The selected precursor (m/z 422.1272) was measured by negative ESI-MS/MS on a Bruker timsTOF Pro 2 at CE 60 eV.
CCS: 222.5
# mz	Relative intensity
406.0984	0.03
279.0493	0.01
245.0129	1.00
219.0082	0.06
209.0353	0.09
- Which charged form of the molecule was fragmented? [M-H]-
- Molecular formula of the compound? C23H22ClN3O3
- Peak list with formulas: 245.0129 C12H6ClN2O2-; 209.0353 C12H5N2O2-
- Give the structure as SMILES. COc1ccc(-c2ccc(NC(=O)c3ccc(C(=O)NC(C)C)cc3)nc2)cc1Cl
